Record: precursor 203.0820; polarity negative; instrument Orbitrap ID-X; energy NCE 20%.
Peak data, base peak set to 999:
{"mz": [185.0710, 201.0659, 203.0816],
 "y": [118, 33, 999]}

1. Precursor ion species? [M-H]-
2. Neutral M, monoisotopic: 204.0899
3. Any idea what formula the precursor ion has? C11H11N2O2-
4. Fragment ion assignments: 185.0710 C11H9N2O-
5. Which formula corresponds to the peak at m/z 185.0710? C11H9N2O-
6. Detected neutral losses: H2O (water) to 185.0710
7. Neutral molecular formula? C11H12N2O2
8. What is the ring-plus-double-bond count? 7
9. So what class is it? Diazanaphthalenes
10. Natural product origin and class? Alkaloids > Anthranilic acid alkaloids > Quinazoline alkaloids
11. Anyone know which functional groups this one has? phenol; alcohol; benzene ring; pyrimidine
12. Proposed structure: OCCCc1nc(O)c2ccccc2n1
13. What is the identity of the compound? Pegamine
